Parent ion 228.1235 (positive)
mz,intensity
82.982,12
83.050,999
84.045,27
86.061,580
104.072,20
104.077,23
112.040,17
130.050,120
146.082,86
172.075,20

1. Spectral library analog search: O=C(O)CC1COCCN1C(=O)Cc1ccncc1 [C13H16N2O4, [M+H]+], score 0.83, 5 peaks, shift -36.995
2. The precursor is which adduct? [M+H-CH3OH]+
3. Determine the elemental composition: C12H21NO5
4. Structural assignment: COC(C)(C)CC(=O)N1CCOCC1CC(=O)O
5. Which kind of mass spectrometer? Bruker timsTOF Pro 2
6. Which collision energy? 40 eV
7. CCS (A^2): 220.2
